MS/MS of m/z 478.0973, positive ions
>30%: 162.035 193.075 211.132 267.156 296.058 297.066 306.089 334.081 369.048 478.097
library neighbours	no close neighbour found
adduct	[M+H]+
neutral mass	477.0883
formula	C21H15F4N5O2S
precursor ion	C21H16F4N5O2S+
fragments	162.035 C9H5FNO+
class	Imidazolidines
smiles	CNC(=O)c1ccc(N2C(=S)N(c3cnc(C#N)c(C(F)(F)F)c3)C(=O)C23CCC3)cc1F
name	apalutamide
instrument	Orbitrap ID-X
collision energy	merged NCE 20/45/60
